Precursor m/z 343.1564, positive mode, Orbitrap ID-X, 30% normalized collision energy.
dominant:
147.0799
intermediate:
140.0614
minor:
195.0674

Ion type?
[M+H]+
Neutral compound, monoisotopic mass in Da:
342.1492
Candidate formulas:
C18H19FN4O2 (-0.2 ppm), C10H23FN6O4S (+1.7 ppm), C17H26O5S (-2.8 ppm), C17H23FO6 (+3.7 ppm); 28 CHNOPSFCl formulas within 5 ppm
Top-ranked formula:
C18H19FN4O2
Identify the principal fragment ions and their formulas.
147.0799 C10H11O+; 140.0614 C6H7FN3+
How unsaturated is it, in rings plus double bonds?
11
Functional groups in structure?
amide, lactam, benzene ring, piperazine, pyrimidine, aryl fluoride
Identify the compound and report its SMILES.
Cc1cc(C)c(C(=O)N2CCN(c3ncc(F)cn3)C(=O)C2)c(C)c1
